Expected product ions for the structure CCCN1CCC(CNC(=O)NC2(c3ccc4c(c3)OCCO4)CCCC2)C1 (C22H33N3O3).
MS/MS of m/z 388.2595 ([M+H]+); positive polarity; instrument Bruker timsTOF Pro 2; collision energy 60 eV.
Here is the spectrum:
67.0544 : 3
123.0443 : 3
126.1282 : 9
143.1544 : 3
149.0603 : 100
162.0681 : 7
169.1343 : 4
203.1074 : 12
Ion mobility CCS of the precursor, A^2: 194.2
